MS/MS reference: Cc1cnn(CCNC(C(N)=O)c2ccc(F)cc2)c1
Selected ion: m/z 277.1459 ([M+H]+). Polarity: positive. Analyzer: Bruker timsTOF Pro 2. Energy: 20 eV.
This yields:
strong (>30%): 150.0718 232.1252 277.1462
medium (5-30%): 124.0563 126.1032 152.0510 178.0666 195.0937
weak (<5%): 123.0610 234.1056
Ion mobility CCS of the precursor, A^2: 162.3
